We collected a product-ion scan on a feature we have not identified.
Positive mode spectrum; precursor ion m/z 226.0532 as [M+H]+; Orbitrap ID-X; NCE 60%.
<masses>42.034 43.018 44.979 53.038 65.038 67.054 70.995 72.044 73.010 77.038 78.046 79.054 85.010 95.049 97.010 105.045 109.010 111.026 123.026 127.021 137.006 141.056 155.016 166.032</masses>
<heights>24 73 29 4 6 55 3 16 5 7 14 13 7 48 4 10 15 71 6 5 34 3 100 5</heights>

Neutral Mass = 225.0460
Precursor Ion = C10H12NO3S+
Fragments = 155.016 C7H7O2S+, 137.006 C7H5OS+, 111.026 C6H7S+, 109.010 C6H5S+, 85.010 C4H5S+, 72.044 C3H6NO+, 43.018 C2H3O+, 42.034 C2H4N+
Formula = C10H11NO3S
Rdbe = 6
Groups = carboxylic acid; amide; thiophene
Smiles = CC(=O)N1CCc2sc(C(=O)O)cc2C1
